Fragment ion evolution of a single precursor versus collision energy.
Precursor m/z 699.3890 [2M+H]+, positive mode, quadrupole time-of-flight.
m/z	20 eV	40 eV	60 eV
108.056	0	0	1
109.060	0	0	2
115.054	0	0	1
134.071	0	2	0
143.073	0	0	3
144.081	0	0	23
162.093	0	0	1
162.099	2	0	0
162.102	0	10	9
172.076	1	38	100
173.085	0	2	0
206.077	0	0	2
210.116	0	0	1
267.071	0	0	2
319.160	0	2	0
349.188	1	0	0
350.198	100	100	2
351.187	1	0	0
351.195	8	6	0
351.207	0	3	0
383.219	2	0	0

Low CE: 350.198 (C20H24N5O+) most intense. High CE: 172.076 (C11H10NO+) most intense.
Formula: C20H23N5O
Smiles: N1(c2ncccn2)CCC(NC(=O)c2cccc(N3CC=CC3)c2)CC1
